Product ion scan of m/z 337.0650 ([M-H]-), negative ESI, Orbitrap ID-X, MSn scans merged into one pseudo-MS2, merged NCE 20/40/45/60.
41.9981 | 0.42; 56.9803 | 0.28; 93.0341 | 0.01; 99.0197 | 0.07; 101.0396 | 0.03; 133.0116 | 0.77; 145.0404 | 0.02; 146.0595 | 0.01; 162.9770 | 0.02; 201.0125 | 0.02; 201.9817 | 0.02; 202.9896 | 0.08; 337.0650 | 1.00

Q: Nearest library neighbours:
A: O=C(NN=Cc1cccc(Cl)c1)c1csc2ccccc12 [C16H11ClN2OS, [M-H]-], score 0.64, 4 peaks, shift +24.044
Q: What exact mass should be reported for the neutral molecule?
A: 338.0725
Q: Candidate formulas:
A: C18H14N2O3S (-0.7 ppm), C21H10F4 (+1.2 ppm), C10H13ClF6N4 (-3.0 ppm), C12H17Cl2FN4O2 (+3.0 ppm), C11H20ClN4O2PS (-3.1 ppm); 52 CHNOPSFCl formulas within 5 ppm
Q: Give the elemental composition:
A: C18H14N2O3S
Q: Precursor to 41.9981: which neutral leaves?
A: C17H13NO2S
Q: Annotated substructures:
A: ketone; methoxy; carbamate; benzene ring; thiazole
Q: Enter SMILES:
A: COC(=O)Nc1nc(-c2ccccc2)c(C(=O)c2ccccc2)s1
